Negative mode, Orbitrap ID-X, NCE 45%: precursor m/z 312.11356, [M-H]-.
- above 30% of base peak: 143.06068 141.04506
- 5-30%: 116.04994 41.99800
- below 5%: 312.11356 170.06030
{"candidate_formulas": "C10H21F2N5S2 (+0.6 ppm), C10H13F2N9O (-0.9 ppm), C20H15N3O (-2.2 ppm), C9H17F2N5O5 (+3.4 ppm); 17 CHNOPSFCl formulas within 5 ppm", "formula": "C20H15N3O", "precursor_ion": "C20H14N3O-", "fragments": "170.06030 C11H8NO-, 143.06068 C9H7N2-, 141.04506 C9H5N2-, 116.04994 C8H6N-, 41.99800 CNO-", "smiles": "O=C(NN=Cc1c[nH]c2ccccc12)c1cccc2ccccc12", "name": "N'-(1H-indol-3-ylmethylene)-1-naphthohydrazide"}
